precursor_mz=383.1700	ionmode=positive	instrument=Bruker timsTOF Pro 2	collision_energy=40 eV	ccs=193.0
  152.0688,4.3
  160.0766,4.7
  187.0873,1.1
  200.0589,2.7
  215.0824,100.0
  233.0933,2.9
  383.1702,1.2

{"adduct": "[M+H]+", "formula": "C18H21F3N4O2", "fragments": "215.0824 C12H11N2O2+, 152.0688 C6H9F3N+", "smiles": "c1(-c2nc(C(=O)NC3CCN(CC(F)(F)F)C3)c(C)[nH]2)cccc(OC)c1"}
